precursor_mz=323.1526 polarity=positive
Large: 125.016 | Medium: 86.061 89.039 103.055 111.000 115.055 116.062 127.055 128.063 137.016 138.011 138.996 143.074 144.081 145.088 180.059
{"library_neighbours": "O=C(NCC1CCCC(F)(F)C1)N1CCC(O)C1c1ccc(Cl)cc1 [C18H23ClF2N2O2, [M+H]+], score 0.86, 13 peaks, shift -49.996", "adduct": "[M+H]+", "candidate_formulas": "C17H23ClN2O2 (+1.6 ppm), C10H17F3N8O (-7.5 ppm), C13H27N2O3PS (-8.3 ppm); 39 CHNOPSFCl formulas within 10 ppm", "formula": "C17H23ClN2O2", "precursor_ion": "C17H24ClN2O2+", "groups": "alcohol; urea; benzene ring; pyrrolidine; aryl chloride", "smiles": "CC1(C)CC(NC(=O)N2CCC(O)C2c2ccc(Cl)cc2)C1", "instrument": "Bruker timsTOF Pro 2", "collision_energy": "60 eV", "ccs": "178.1"}
